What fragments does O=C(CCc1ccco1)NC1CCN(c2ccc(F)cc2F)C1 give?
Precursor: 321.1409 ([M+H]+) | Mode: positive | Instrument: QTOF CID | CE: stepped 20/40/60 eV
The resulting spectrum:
81.0338(55) [C5H5O+]
113.0202(5) [C6H3F2+]
140.0312(42) [C7H4F2N+]
142.0467(11) [C7H6F2N+]
180.0621(7) [C10H8F2N+]
182.0782(89) [C10H10F2N+]
199.1047(30) [C10H13F2N2+]
321.1417(100) [C17H19F2N2O2+]
CCS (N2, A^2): 169.1
